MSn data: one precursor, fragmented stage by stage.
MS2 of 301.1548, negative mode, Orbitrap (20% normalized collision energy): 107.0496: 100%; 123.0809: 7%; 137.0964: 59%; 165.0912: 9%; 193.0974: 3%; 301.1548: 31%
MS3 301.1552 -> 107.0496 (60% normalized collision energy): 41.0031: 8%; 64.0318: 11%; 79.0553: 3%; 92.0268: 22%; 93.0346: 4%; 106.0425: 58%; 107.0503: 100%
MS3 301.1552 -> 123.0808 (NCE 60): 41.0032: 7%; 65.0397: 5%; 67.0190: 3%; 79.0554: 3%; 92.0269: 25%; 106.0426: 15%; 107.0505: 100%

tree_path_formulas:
C17H21N2O3- -(C10H14N2O2)-> C7H7O-
C17H21N2O3- -(C9H10N2O2)-> C8H11O-
{"adduct": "[M-H]-", "formula": "C17H22N2O3", "smiles": "Cc1ccccc1OCC(=O)NN=C1CC(=O)CC(C)(C)C1"}
